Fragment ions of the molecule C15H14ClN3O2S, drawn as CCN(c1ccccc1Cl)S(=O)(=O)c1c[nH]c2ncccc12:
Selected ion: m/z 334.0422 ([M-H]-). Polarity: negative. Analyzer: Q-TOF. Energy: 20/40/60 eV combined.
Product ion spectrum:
msms = [(180.0000,100),(334.0429,98),(116.0376,92),(132.0328,32),(115.0299,21)]
CCS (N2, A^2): 168.1
